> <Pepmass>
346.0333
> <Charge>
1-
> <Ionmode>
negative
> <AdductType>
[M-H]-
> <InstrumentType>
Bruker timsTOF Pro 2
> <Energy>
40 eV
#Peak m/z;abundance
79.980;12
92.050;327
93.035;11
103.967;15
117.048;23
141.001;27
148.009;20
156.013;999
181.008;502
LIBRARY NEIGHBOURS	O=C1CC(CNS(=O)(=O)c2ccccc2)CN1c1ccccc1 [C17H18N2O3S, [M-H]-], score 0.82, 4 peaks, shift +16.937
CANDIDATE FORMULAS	C15H13N3O3S2 (+2.1 ppm), C14H18ClNO3S2 (-3.1 ppm), C11H9N9OS2 (+9.9 ppm); 112 CHNOPSFCl formulas within 10 ppm
FORMULA	C15H13N3O3S2
FRAGMENTS	156.013 C6H6NO2S-
SMILES	NC(=O)CN(c1nc2ccccc2s1)S(=O)(=O)c1ccccc1
